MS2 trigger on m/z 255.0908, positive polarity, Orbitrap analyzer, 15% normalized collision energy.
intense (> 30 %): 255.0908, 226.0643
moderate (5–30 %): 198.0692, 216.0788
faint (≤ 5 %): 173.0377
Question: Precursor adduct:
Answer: [M+H]+
Question: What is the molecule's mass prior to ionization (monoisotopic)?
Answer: 254.0837
Question: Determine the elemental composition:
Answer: C10H14N4O2S
Question: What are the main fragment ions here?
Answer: 226.0643 C9H12N3O2S+; 198.0692 C8H12N3OS+
Question: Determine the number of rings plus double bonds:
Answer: 6
Question: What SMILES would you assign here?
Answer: NCCc1nc(C(=O)N2CCNC(=O)C2)cs1
